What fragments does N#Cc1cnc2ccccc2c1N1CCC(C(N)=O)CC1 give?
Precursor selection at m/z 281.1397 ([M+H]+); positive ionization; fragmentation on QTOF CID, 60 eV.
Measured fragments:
#|m/z (Th)|norm. int. [%]|ion
1|116.0503|40|
2|128.0496|24|C9H6N+
3|143.0612|22|C9H7N2+
4|154.0527|58|C10H6N2+
5|155.0604|27|C10H7N2+
6|170.0722|94|C10H8N3+
7|181.0641|100|
8|182.0710|56|C11H8N3+
